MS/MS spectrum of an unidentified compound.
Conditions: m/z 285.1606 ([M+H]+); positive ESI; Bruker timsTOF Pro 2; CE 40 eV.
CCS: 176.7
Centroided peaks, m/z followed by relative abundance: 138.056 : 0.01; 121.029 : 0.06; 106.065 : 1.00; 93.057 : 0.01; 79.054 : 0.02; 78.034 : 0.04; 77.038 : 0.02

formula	C17H20N2O2
smiles	CC(C)Oc1ccc(C(=O)NCCc2cccnc2)cc1
